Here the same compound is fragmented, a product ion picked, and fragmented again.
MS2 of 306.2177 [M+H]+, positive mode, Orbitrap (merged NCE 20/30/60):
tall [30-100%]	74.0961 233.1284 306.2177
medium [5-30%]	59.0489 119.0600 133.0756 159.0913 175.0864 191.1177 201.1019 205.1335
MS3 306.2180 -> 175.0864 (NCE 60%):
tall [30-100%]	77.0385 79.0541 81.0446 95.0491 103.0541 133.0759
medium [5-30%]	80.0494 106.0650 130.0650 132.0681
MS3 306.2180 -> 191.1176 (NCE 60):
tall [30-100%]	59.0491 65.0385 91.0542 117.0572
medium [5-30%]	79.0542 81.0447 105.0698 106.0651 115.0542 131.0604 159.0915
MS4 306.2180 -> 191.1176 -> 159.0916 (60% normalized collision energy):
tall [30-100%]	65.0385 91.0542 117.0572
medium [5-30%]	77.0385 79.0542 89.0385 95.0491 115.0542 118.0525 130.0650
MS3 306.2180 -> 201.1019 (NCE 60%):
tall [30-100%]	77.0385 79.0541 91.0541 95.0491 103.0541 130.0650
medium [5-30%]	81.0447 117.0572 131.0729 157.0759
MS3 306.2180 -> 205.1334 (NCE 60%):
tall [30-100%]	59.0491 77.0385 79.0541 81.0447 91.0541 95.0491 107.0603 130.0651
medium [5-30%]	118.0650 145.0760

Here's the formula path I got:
C17H28N3O2+ -(C7H17NO)-> C10H11N2O+
C17H28N3O2+ -(C6H13NO)-> C11H15N2O+ -(CH4O)-> C10H11N2+
C17H28N3O2+ -(C5H15NO)-> C12H13N2O+
C17H28N3O2+ -(C5H11NO)-> C12H17N2O+
Q: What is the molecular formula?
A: C17H27N3O2
Q: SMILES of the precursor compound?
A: CCN(CC)C(=O)C1C2CCC1(c1ccnn1CCOC)C2
